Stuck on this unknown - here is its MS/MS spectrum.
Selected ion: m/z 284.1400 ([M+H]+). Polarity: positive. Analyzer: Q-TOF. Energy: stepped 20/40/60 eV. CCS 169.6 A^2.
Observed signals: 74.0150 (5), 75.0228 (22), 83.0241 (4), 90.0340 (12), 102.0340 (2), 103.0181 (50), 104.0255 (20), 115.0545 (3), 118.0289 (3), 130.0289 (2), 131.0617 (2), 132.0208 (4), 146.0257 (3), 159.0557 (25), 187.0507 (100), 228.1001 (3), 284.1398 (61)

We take [M+H]+, so the intact neutral weighs 284.1400 - 1.0073 = 283.1327 Da.
Mass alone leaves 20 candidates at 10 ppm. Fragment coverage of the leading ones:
C8H19ClFN7O +1.3 ppm, 60%
C7H19FN7O2P +1.9 ppm, 64%
C16H17N3O2 +2.3 ppm, 97%
Record: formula C16H17N3O2; mass accuracy +2.3 ppm; RDBE 10; chosen by fragment support.
Top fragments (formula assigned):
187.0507 C10H7N2O2+, loss of C6H11N
159.0557 C9H7N2O+, loss of C7H11NO
103.0181 C7H3O+, loss of C9H15N3O
75.0228 C6H3+, loss of C10H15N3O2
74.0150 C6H2+, loss of C10H16N3O2
Putative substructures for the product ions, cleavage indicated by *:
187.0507 *C(=O)c1ccc(-c2nc(C)no2)cc1
159.0557 *c1ccc(-c2nc(C)no2)cc1
103.0181 *C(=O)c1ccc(*)cc1
75.0228 *c1ccc(*)cc1
Thus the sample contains 4-(3-methyl-1,2,4-oxadiazol-5-yl)-N,N-bis(prop-2-en-1-yl)benzamide (C16H17N3O2), drawn as o1nc(C)nc1-c1ccc(C(=O)N(CC=C)CC=C)cc1.
